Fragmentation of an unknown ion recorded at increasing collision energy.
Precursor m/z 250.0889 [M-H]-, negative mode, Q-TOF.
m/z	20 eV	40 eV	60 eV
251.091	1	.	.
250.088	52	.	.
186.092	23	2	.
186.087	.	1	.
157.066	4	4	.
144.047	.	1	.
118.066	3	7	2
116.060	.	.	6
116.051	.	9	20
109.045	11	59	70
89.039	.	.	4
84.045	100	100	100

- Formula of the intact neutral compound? C13H14FNO3
- Structural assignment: c1(CCNC(=O)C2(C(=O)O)CC2)ccccc1F
